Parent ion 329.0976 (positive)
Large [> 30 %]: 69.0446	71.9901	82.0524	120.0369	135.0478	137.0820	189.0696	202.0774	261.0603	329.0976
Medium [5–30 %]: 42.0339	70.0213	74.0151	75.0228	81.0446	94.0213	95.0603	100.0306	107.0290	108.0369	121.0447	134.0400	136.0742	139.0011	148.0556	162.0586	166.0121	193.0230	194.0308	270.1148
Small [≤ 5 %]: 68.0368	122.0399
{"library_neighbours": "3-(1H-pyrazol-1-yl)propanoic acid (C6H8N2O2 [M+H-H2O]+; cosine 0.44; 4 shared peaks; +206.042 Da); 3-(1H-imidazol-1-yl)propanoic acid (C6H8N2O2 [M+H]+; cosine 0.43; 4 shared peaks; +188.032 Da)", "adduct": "[M+H]+", "candidate_formulas": "C15H13FN6S (-1.0 ppm), C17H14ClFN4 (+3.7 ppm), C13H19ClF2O5 (+4.3 ppm); 37 CHNOPSFCl formulas within 5 ppm", "formula": "C15H13FN6S", "fragments": "261.0603 C12H10FN4S+, 95.0603 C5H7N2+, 94.0213 C6H3F+, 82.0524 C4H6N2+, 81.0446 C4H5N2+, 75.0228 C6H3+, 69.0446 C3H5N2+, 42.0339 C2H4N+", "smiles": "Fc1ccc(-c2cn3nc(NCCn4ccnc4)sc3n2)cc1", "instrument": "Orbitrap ID-X, MSn scans merged into one pseudo-MS2", "collision_energy": "merged NCE 20/30/40/60"}
